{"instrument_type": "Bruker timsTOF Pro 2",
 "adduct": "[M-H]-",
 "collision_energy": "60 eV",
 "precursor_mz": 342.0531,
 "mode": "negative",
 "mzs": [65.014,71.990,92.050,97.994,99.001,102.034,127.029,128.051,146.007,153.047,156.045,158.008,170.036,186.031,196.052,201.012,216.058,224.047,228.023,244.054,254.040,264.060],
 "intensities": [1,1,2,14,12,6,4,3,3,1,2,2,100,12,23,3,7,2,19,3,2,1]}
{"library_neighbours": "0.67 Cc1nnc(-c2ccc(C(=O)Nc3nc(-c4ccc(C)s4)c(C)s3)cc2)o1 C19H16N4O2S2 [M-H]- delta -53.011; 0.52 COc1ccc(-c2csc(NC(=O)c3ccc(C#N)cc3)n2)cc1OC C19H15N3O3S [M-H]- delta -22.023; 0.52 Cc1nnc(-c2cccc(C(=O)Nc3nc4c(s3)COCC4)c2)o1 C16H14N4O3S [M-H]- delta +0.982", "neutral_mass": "343.0602", "formula": "C14H12F3N3O2S", "precursor_ion": "C14H11F3N3O2S-", "smiles": "O=C(CCC(F)(F)F)Nc1ccc(C(=O)Nc2nccs2)cc1"}
